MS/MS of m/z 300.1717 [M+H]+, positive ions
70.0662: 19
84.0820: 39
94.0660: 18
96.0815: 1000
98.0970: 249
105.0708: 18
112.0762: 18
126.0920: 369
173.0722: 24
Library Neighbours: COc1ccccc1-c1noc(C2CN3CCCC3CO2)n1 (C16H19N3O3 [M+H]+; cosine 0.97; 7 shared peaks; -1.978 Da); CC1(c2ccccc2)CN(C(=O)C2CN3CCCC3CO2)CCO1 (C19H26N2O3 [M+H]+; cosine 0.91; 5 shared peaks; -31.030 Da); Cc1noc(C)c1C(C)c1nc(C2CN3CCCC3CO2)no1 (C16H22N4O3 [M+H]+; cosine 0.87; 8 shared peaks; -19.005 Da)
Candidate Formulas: C17H21N3O2 (+3.5 ppm), C14H25ClF3N (+5.6 ppm), C13H27ClFNO3 (-6.4 ppm), C14H22F5N (-9.4 ppm), C22H21N (-9.9 ppm); 22 CHNOPSFCl formulas within 10 ppm
Formula: C17H21N3O2
Fragments: 126.0920 C7H12NO+, 98.0970 C6H12N+, 96.0815 C6H10N+
Smiles: CCc1ccc(-c2noc(C3CN4CCCC4CO3)n2)cc1
Instrument: Bruker timsTOF Pro 2
Collision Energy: 40 eV
Ccs: 181.9
